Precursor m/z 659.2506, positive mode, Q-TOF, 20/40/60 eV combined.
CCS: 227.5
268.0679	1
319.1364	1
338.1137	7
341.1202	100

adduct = [2M+Na]+
formula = C13H17F3N4O2
